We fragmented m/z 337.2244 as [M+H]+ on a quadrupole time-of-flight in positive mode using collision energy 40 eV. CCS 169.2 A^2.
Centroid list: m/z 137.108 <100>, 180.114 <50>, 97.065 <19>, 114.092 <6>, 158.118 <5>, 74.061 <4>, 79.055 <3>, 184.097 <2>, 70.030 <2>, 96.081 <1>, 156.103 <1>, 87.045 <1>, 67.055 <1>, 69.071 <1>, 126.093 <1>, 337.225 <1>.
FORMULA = C17H28N4O3
SMILES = Cc1nn(C)c(C)c1CCNC(=O)N1CCOC2(CCCOC2)C1
